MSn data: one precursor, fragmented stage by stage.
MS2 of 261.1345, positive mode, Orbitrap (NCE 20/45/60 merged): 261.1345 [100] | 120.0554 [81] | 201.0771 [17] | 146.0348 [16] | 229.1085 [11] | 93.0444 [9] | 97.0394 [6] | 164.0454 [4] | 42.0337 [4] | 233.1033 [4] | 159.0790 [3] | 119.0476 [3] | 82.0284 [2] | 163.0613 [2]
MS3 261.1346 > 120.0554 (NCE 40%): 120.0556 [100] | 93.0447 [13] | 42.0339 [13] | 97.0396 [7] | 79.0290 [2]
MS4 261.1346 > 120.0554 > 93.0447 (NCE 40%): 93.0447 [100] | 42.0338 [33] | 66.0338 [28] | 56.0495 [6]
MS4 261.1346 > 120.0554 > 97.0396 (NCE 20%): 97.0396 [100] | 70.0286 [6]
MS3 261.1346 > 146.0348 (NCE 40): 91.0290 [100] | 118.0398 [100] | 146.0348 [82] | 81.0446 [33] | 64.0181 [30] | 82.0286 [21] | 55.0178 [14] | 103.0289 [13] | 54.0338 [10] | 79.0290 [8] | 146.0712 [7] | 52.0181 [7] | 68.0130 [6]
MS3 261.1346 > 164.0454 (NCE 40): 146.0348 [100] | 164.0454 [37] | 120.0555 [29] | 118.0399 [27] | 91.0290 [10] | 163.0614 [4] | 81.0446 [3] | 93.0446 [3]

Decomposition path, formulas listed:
C13H17N4O2+ -(C7H11NO2)-> C6H6N3+ -(CHN)-> C5H5N2+
C13H17N4O2+ -(C6H13NO)-> C7H4N3O+
What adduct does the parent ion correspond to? [M+H]+. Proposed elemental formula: C13H16N4O2. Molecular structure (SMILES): n1cc(C(=O)NCC2(OC)CCC2)n2ncccc12.
